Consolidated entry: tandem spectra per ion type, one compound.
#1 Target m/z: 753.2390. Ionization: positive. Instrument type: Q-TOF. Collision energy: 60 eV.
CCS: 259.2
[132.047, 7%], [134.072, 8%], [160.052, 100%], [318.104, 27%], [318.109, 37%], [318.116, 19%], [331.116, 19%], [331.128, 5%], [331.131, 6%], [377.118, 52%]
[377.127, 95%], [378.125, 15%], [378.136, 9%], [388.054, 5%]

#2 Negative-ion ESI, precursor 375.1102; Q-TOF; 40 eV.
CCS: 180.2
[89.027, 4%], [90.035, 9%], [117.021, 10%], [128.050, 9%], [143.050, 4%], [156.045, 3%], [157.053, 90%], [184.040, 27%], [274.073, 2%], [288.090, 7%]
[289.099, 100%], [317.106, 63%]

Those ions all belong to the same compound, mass 376.1159 from 753.2390 as [2M+H]+, 376.1175 from 375.1102 as [M-H]-.
Neutral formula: C20H16N4O4
For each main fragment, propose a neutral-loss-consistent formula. from the [M-H]- precursor, 317.106 C18H13N4O2-; 184.040 C11H6NO2-; 157.053 C8H5N4-; 143.050 C10H7O-; 128.050 C9H6N-
What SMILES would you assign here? C(=O)(O)COc1ccc(NC(=O)c2ccc3c(c2)nnn3C)c2ccccc12
